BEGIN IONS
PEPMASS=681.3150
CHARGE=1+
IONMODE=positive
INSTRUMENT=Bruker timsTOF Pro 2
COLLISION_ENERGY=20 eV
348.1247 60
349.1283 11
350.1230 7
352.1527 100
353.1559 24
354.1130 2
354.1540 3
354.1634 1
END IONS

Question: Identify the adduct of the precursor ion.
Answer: [2M+Na]+
Question: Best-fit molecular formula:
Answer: C19H23NO4
Question: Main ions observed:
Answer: 352.1527 C19H23NNaO4+
